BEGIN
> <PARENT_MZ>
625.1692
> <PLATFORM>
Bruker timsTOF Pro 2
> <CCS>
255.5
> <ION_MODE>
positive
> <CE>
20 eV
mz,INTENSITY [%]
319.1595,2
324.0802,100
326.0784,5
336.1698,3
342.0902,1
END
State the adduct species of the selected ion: [2M+Na]+. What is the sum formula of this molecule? C14H20ClNO2S.
